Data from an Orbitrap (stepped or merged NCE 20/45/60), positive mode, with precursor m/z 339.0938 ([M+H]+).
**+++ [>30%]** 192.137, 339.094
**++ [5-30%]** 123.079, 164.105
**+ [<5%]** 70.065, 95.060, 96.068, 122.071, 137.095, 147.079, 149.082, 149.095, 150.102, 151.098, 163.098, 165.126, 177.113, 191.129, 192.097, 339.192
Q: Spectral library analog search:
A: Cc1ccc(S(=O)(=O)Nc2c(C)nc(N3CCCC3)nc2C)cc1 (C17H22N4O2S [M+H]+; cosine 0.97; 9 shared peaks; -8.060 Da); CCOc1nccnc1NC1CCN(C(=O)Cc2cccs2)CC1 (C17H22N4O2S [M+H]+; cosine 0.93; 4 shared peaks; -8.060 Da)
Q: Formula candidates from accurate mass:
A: C9H19ClN8S2 (+0.8 ppm), C14H18N4O2S2 (-1.8 ppm), C14H13ClF2N6 (+2.1 ppm), C9H18F4N4OS2 (+2.1 ppm); 54 CHNOPSFCl formulas within 5 ppm
Q: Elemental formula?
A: C14H18N4O2S2
Q: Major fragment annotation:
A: 192.137 C10H16N4+; 191.129 C10H15N4+; 164.105 C8H12N4+; 163.098 C8H11N4+; 123.079 C6H9N3+
Q: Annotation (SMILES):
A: Cc1nc(N2CCCC2)nc(C)c1NS(=O)(=O)c1cccs1
